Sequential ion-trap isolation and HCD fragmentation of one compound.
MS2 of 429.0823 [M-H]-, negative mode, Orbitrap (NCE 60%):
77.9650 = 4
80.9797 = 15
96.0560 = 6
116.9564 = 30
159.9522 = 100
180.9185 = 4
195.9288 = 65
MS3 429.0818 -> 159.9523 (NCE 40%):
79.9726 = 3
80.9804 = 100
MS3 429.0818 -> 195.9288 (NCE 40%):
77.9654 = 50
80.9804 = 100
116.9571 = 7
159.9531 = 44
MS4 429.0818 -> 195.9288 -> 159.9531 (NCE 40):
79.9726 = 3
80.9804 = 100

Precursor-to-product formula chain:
C17H22ClN4O3S2- -(C13H20ClN3O)-> C4H2NO2S2-
C17H22ClN4O3S2- -(C13H19N3O)-> C4H3ClNO2S2- -(ClH)-> C4H2NO2S2-
FORMULA	C17H23ClN4O3S2
SMILES	Cc1cc(NC(=O)C2CCN(S(=O)(=O)c3ccc(Cl)s3)CC2)n(C(C)C)n1
